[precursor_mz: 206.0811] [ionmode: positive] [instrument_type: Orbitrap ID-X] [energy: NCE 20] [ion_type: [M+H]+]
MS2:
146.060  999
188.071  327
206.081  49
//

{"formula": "C11H11NO3", "smiles": "C(CN1Cc2ccccc2C1=O)C(=O)O"}
